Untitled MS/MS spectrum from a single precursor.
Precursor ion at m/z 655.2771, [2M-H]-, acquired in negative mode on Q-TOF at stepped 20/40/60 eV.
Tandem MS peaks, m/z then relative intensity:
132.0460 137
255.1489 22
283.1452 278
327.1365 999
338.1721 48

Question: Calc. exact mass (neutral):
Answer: 328.1423
Question: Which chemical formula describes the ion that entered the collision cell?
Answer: C36H39N4O8-
Question: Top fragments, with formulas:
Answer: 327.1365 C18H19N2O4-, 283.1452 C17H19N2O2-, 132.0460 C8H6NO-
Question: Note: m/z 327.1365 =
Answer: C18H19N2O4-
Question: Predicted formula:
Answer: C18H20N2O4
Question: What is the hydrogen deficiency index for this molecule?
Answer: 10
Question: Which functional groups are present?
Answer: carboxylic acid; amide; pyridine; pyrrolidine; furan
Question: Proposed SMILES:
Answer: Cc1ccc2oc(C(=O)N3C(C(=O)O)CC4CCCCC43)cc2n1
